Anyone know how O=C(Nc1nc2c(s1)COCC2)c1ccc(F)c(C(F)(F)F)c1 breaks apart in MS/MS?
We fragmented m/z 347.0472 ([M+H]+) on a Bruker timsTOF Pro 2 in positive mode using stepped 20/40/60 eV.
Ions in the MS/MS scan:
peak;mass/charge;norm. int.
1;347.049;93
2;329.037;11
3;317.037;2
4;299.027;2
5;191.013;100
6;163.018;57
CCS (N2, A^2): 176.1
